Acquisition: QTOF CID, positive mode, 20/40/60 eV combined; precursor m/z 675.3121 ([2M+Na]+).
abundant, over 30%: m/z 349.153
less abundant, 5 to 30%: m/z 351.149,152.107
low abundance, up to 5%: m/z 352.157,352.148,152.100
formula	C19H22N2O3
fragments	349.153 C19H22N2NaO3+
groups	phenol; methoxy; urea; benzene ring
smiles	COc1ccccc1C1CC1NC(=O)NCCc1cccc(O)c1
